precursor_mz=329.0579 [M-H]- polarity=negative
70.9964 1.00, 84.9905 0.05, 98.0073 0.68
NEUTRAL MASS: 330.0650
FORMULA: C14H13F3N2O2S
PRECURSOR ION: C14H12F3N2O2S-
GROUPS: amide; benzene ring; thiazole; trifluoromethyl
SMILES: FC(F)(F)Oc1ccc(CCNC(=O)c2scnc2C)cc1
INSTRUMENT: Bruker timsTOF Pro 2
COLLISION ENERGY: 40 eV
CCS: 174.0
